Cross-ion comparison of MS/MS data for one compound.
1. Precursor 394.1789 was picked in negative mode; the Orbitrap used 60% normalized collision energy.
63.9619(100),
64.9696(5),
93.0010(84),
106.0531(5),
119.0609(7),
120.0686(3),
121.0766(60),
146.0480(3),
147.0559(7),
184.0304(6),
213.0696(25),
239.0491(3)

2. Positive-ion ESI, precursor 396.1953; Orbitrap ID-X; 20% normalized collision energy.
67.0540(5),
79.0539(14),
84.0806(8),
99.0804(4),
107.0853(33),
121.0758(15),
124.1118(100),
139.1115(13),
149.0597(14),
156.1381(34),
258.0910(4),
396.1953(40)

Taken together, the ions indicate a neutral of 395.1862 from 394.1789 as [M-H]-, 395.1880 from 396.1953 as [M+H]+.
formula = C19H29N3O4S
fragments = from the [M+H]+ precursor, 156.1381 C9H18NO+, 149.0597 C9H9O2+, 124.1118 C8H14N+, 121.0758 C7H9N2+, 107.0853 C8H11+
smiles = CCS(=O)(=O)Nc1ccc(NC(=O)NC2C(C)C(OC)C23CCC3)cc1C
